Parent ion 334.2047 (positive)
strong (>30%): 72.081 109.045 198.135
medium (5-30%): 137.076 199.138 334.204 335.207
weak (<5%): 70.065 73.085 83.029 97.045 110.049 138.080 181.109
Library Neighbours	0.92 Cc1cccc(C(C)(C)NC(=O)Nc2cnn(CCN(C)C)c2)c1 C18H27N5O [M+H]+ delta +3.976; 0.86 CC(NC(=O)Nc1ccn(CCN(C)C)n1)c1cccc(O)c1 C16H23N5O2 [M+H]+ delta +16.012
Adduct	[M+H]+
Formula	C17H24FN5O
Groups	tertiary amine; urea; benzene ring; pyrazole; aryl fluoride
Smiles	CN(C)CCn1ccc(NC(=O)NC(C)(C)c2cccc(F)c2)n1
Instrument	Bruker timsTOF Pro 2
Collision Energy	20/40/60 eV combined
Ccs	177.3
